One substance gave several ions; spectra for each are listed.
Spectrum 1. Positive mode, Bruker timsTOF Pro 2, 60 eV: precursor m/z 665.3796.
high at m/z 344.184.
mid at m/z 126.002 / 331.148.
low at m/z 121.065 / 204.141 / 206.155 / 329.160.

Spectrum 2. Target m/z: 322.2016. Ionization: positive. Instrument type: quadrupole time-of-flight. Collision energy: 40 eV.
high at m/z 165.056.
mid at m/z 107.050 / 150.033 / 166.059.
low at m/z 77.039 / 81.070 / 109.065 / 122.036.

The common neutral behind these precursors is 321.1952 from 665.3796 as [2M+Na]+; 321.1943 from 322.2016 as [M+H]+.
Formula: C18H27NO4. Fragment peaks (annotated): from the [2M+Na]+ precursor, 344.184 C18H27NNaO4+; 206.155 C13H20NO+. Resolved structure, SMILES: N(CC(C)(O)C1CCCCC1)C(=O)c1cc(OC)ccc1OC.
